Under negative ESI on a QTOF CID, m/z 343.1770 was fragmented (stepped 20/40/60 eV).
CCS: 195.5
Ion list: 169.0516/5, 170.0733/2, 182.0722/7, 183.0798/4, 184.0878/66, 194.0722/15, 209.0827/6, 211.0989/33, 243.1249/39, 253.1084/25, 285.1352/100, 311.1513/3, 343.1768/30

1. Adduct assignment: [M-H]-
2. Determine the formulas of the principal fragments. 285.1352 C15H17N4O2-, 253.1084 C14H13N4O-, 243.1249 C13H15N4O-, 211.0989 C12H11N4-, 184.0878 C11H10N3-
3. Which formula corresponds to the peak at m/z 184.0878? C11H10N3-
4. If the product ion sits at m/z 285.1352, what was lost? C3H6O
5. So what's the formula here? C18H24N4O3
6. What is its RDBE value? 9
7. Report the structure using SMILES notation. COC1CC(c2nc(-c3cccnc3)c[nH]2)N(C(=O)CC(C)(C)O)C1
